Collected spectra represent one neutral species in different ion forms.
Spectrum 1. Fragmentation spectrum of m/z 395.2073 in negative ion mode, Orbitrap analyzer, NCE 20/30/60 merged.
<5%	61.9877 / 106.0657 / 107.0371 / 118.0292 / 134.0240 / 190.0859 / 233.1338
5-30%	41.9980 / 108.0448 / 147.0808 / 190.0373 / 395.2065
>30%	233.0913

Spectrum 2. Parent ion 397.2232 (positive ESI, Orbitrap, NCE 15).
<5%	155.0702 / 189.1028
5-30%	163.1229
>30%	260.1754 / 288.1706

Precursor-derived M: 396.2146 from 395.2073 as [M-H]-; 396.2159 from 397.2232 as [M+H]+.
formula: C22H28N4O3
fragments: from the [M+H]+ precursor, 288.1706 C16H22N3O2+; 260.1754 C15H22N3O+; 163.1229 C10H15N2+
smiles: CC(C)C(NC(=O)N1CCN(c2ccccc2)CC1)C(=O)Nc1ccc(O)cc1
